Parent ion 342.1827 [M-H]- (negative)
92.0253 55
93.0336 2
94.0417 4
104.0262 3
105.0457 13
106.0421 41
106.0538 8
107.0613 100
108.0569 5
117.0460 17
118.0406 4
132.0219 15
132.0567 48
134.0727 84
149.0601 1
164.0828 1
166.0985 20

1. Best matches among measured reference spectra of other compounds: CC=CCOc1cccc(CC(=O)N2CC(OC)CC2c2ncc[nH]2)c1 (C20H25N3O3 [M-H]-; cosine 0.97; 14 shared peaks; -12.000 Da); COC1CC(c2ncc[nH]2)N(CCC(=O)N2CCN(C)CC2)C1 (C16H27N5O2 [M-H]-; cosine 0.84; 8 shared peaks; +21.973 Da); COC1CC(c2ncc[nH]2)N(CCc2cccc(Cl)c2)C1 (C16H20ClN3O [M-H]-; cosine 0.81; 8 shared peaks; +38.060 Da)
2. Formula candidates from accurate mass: C19H25N3O3 (+1.1 ppm), C13H31Cl2N5O (-1.7 ppm), C17H22FN7 (-6.1 ppm), C19H28ClF2N (+6.2 ppm), C15H21N9O (+8.9 ppm); 38 CHNOPSFCl formulas within 10 ppm
3. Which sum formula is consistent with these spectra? C19H25N3O3
4. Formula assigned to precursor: C19H24N3O3-
5. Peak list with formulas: 134.0727 C7H8N3-; 132.0567 C7H6N3-; 107.0613 C6H7N2-; 106.0421 C5H4N3-; 92.0253 C4H2N3-
6. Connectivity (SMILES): CCCOc1cccc(CC(=O)N2CC(OC)CC2c2ncc[nH]2)c1
7. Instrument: Bruker timsTOF Pro 2
8. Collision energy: 60 eV
9. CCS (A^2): 184.3
